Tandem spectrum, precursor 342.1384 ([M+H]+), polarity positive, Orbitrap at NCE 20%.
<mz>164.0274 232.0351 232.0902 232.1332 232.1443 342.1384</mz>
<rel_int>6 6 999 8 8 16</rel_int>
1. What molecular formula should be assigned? C17H19N5OS
2. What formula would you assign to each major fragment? 232.0902 C12H14N3S+
3. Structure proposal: Cc1ccc(OCC2CCN(c3ncnc4sccc34)CC2)nn1
